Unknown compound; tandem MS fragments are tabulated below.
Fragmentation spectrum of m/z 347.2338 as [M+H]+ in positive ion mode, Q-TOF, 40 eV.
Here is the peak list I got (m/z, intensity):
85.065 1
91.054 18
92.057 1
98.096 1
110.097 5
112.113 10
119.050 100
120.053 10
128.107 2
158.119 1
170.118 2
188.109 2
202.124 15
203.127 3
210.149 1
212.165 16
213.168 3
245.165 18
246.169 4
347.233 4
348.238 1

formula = C20H30N2O3
smiles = Cc1ccccc1C(=O)NC1CCN(CCOCC2CCCO2)CC1
